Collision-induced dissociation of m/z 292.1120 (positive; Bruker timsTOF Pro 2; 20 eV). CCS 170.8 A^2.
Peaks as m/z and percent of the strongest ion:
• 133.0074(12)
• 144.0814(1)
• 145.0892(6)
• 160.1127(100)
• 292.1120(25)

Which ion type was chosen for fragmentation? [M+H]+. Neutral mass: 291.1041. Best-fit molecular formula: C14H17N3O2S. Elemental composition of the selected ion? C14H18N3O2S+. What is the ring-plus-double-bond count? 8. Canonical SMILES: O=S(=O)(c1cn[nH]c1)N1CCCc2c(C)cc(C)cc21. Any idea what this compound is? 5,7-dimethyl-1-(1H-pyrazole-4-sulfonyl)-1,2,3,4-tetrahydroquinoline.
